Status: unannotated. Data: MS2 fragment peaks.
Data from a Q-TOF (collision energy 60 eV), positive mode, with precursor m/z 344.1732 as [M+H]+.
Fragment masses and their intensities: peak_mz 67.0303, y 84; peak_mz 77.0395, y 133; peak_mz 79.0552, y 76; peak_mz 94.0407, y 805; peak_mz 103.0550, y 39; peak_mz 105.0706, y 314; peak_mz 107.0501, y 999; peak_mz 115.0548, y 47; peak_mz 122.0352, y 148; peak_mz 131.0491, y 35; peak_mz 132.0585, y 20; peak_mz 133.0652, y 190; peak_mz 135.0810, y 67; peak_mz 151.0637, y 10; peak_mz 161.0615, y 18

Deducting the [M+H]+ adduct from the precursor gives 344.1732 - 1.0073 = 343.1659 Da.
Formula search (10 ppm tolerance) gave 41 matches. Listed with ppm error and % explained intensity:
C15H26N3O4P -0.5 ppm, 100%
C14H22FN5O4 +1.0 ppm, 100%
C17H21N5O3 +4.3 ppm, 100%
C14H25N5O3S -5.5 ppm, 100%
C12H22ClN9O +6.8 ppm, 100%
Equal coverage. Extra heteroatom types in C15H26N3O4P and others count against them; C17H21N5O3 stands (+4.3 ppm, RDBE 10).
Can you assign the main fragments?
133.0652 C9H9O+, loss of C8H13N5O2
122.0352 C5H4N3O+, loss of C12H18N2O2
107.0501 C7H7O+, loss of C10H15N5O2; hydroxybenzyl
105.0706 C8H9+, loss of C9H13N5O3
94.0407 C4H4N3+, loss of C13H18N2O3
Fragment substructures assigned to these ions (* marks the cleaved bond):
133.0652 *Cc1ccc(OCC)cc1
122.0352 *C(=O)c1nccnc1N
94.0407 *c1nccnc1N
Best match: CCOc1ccc(CC(CNC(=O)c2nccnc2N)C(N)=O)cc1 [C17H21N5O3]
